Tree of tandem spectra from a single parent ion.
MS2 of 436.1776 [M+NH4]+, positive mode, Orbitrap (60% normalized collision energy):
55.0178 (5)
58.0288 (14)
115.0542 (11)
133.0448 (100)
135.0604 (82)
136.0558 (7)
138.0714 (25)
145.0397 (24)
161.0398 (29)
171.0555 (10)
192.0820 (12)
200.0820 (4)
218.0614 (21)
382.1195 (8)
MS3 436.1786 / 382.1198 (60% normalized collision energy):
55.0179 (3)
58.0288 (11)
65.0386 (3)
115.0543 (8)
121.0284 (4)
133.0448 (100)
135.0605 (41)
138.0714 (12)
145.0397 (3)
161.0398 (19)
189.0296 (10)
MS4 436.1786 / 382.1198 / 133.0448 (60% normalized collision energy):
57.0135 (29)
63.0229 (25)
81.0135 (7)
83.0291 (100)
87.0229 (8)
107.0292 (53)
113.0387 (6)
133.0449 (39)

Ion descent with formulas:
C23H23FN5O3+, minus FH7N2 gives C23H16N3O3+
Which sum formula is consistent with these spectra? C23H19FN4O3
Report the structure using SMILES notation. C#CCNC(=O)c1cccc(-c2noc(C3CC(=O)N(C)C3c3ccc(F)cc3)n2)c1
